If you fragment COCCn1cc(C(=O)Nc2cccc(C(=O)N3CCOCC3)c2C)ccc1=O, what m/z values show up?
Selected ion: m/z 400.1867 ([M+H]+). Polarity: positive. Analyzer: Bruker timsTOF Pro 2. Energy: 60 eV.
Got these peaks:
122.024=999 C6H4NO2+; 180.066=604 C9H10NO3+; 120.045=587 C7H6NO+; 148.040=441 C8H6NO2+; 121.052=429 C7H7NO+; 160.040=417 C9H6NO2+; 253.097=253 C15H13N2O2+; 104.050=196 C7H6N+; 78.034=181 C5H4N+; 209.072=168 C13H9N2O+; 281.092=155 C16H13N2O3+; 122.060=143 C7H8NO+
